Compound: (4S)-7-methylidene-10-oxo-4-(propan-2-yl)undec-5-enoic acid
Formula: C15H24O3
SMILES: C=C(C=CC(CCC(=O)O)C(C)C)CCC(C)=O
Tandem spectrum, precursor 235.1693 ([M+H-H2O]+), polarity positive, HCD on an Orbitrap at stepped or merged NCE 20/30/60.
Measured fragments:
abundant (over 30%)	55.054 [C4H7+],91.054 [C7H7+],105.070 [C8H9+],119.085 [C9H11+],121.101 [C9H13+],175.148 [C13H19+],217.159 [C15H21O+],235.170 [C15H23O2+]
